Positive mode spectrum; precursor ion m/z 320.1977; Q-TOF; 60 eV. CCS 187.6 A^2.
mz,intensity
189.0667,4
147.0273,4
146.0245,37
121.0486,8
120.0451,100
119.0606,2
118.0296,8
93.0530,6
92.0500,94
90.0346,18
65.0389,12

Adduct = [M+H]+
Formula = C17H25N3O3
Smiles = C1CN(C(=O)c2ccc(NC(=O)NC(C)C)cc2)C(C)(C)CO1
Name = 1-[4-(3,3-dimethylmorpholine-4-carbonyl)phenyl]-3-(propan-2-yl)urea
